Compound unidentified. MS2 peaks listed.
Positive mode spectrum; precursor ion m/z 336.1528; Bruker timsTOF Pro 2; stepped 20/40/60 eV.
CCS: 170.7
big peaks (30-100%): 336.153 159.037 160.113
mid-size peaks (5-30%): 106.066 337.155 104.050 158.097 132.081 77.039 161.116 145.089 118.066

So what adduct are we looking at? [M+H]+. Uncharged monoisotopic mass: 335.1445. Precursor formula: C17H20F2N3O2+. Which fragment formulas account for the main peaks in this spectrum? 159.037 C6H5F2N2O+, 106.066 C7H8N+, 104.050 C7H6N+. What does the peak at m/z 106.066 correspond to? C7H8N+. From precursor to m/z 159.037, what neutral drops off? C11H15NO. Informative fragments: 77.039 = phenyl. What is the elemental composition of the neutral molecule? C17H19F2N3O2. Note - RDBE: 9. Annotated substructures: ester; aniline nitrogen; benzene ring; pyrrolidine; pyrazole. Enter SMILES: FC(F)c1c(C(=O)OCC2CCN(c3ccccc3)C2)cnn1C. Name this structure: (1-phenylpyrrolidin-3-yl)methyl 5-(difluoromethyl)-1-methyl-1H-pyrazole-4-carboxylate.
